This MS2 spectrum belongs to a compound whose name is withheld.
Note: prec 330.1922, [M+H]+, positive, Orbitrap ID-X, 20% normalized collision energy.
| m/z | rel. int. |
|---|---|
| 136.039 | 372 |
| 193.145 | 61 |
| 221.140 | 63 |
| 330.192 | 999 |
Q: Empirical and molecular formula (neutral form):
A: C17H23N5O2
Q: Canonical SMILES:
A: CCCn1cnnc1C1CCN(C(=O)c2ccc(OC)nc2)CC1
Q: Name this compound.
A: 2-METHOXY-5-[4-(4-PROPYL-4H-1,2,4-TRIAZOL-3-YL)PIPERIDINE-1-CARBONYL]PYRIDINE
